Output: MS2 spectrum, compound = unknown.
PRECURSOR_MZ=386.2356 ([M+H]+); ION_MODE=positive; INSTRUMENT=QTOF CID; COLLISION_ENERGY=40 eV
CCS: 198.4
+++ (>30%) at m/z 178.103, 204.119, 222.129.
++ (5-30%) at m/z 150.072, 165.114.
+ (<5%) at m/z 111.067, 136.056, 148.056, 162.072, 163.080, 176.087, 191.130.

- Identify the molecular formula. C21H28FN5O
- SMILES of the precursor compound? CC(Nc1cc(NCC2CC2)ncn1)c1cc(F)ccc1N1CCC(O)CC1
- Common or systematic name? 1-{2-[1-({6-[(cyclopropylmethyl)amino]pyrimidin-4-yl}amino)ethyl]-4-fluorophenyl}piperidin-4-ol
